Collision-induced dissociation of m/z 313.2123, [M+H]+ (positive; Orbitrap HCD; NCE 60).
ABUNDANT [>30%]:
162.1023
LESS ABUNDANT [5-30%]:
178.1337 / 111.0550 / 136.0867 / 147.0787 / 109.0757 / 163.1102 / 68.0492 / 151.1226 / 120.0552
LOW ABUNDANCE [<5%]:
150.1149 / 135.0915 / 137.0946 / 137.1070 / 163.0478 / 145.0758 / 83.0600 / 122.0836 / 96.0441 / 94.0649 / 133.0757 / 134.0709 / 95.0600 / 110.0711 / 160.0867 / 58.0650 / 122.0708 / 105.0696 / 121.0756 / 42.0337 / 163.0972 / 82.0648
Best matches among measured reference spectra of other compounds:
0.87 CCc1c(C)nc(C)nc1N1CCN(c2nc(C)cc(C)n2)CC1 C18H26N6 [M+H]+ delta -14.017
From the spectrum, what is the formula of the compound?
C17H24N6
Predicted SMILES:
CC(C)c1nc(C)cc(N2CCN(c3ncc(C)cn3)CC2)n1
